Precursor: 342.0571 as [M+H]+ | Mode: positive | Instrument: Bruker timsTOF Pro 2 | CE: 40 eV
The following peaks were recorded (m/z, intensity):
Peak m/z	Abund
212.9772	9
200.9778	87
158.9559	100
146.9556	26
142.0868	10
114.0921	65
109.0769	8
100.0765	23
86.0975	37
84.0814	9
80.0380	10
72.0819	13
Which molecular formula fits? C12H16BrN5O2
Annotation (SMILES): CC1CN(C)CC(c2nc(Cn3cc(Br)cn3)no2)O1
